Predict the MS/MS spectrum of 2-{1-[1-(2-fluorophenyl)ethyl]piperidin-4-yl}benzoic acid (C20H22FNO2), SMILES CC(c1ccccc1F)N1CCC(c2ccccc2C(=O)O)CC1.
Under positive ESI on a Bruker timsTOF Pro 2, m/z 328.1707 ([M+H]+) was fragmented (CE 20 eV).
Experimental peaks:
123.061 / 34 (C8H8F+); 143.086 / 2 (C11H11+); 188.108 / 4; 204.103 / 4 (C12H14NO2+); 206.118 / 69 (C12H16NO2+); 328.171 / 100 (C20H23FNO2+)
